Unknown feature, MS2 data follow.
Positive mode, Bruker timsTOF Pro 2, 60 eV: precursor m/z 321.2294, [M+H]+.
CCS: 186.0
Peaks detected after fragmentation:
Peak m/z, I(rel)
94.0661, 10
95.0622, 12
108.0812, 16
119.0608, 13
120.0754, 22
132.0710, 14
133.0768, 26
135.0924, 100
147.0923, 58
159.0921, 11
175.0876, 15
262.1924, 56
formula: C17H28N4O2
smiles: CC(C)(C)CNC(=O)CN1CCc2nc[nH]c2C12CCOCC2
